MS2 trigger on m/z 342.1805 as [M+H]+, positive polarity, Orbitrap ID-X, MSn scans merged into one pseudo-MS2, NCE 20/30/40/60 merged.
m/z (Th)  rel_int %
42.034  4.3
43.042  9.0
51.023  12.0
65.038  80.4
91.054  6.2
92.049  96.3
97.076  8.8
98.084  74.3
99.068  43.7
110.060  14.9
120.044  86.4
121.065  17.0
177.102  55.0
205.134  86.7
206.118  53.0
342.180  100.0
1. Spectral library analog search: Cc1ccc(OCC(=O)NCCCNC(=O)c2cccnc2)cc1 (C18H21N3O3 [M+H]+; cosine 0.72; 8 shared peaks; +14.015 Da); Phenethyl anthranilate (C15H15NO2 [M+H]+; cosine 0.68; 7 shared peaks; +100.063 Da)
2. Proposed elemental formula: C19H23N3O3
3. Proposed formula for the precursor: C19H24N3O3+
4. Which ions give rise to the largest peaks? 205.134 C12H17N2O+; 120.044 C7H6NO+; 98.084 C5H10N2+; 92.049 C6H6N+; 65.038 C5H5+
5. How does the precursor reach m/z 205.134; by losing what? C7H7NO2
6. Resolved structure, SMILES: Cc1cccc(OCC(=O)NCCCNC(=O)c2ccc(C)nc2)c1
7. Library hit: 6-Methyl-N-[3-(2-m-tolyloxy-acetylamino)-propyl]-nicotinamide
